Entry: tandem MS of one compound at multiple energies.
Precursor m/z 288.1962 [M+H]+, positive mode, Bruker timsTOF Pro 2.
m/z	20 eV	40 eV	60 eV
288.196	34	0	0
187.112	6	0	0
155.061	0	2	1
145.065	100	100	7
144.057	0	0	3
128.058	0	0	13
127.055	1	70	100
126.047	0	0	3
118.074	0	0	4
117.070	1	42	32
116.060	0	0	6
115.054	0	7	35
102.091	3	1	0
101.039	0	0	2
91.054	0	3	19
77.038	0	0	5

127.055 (C10H7+) becomes the base peak at high energy, while 145.065 (C10H9O+) holds that role at low energy.
Candidate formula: C18H25NO2. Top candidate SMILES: CC(C)c1ccc(C2CC2C(=O)NCC2CCOC2)cc1.
